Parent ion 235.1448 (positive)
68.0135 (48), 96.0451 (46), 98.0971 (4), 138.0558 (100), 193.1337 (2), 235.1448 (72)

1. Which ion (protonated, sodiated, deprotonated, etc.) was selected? [M+H-H2O]+
2. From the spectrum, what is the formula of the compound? C13H20N2O3
3. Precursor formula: C13H19N2O2+
4. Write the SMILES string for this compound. CCc1noc(C)c1C(=O)N(C)CC1(CO)CC1
5. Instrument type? Bruker timsTOF Pro 2
6. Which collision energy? stepped 20/40/60 eV
7. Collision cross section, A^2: 152.0
